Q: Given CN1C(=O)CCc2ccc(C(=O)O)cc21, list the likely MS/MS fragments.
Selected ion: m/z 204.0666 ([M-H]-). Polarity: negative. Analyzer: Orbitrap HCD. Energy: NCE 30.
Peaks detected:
120.0816:4[C8H10N-] 146.0614:3[C9H8NO-] 148.0765:4[C9H10NO-] 159.0325:6[C9H5NO2-] 160.0765:100[C10H10NO-] 174.0558:13[C10H8NO2-] 204.0663:7[C11H10NO3-]
